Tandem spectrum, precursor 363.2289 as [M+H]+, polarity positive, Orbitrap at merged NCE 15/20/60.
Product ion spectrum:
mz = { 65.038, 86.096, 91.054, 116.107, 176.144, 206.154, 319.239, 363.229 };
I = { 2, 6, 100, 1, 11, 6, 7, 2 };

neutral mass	362.2206
fragments	319.239 C19H31N2O2+; 206.154 C13H20NO+; 176.144 C12H18N+; 91.054 C7H7+; 86.096 C5H12N+
neutral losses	CO2 (carbon dioxide) to 319.239
formula	C20H30N2O4
class	Benzenoids / Benzene and substituted derivatives
smiles	CCCCC(C=O)NC(=O)C(CC(C)C)NC(=O)OCc1ccccc1
name	calpeptin
